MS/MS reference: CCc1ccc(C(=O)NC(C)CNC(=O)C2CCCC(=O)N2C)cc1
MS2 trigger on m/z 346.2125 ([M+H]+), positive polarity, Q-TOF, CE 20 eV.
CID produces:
mass, Int.
112.076, 15
133.065, 100
190.124, 7
196.145, 7
197.129, 8
207.150, 11
346.213, 70
